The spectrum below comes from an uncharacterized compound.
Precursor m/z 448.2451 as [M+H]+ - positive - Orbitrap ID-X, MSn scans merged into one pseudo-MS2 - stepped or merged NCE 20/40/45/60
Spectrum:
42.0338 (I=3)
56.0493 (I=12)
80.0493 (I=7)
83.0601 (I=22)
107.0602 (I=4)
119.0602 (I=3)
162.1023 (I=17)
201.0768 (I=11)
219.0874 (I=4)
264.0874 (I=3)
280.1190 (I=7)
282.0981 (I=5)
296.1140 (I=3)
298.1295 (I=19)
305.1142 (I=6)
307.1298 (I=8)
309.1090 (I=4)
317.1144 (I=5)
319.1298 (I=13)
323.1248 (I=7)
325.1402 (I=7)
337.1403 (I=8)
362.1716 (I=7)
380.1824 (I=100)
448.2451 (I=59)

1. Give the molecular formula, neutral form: C24H29N7O2
2. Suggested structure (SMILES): CC(=O)c1c(C)c2cnc(Nc3ccc(N4CCNCC4)cn3)nc2n(C2CCCC2)c1=O
3. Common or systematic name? Palbociclib
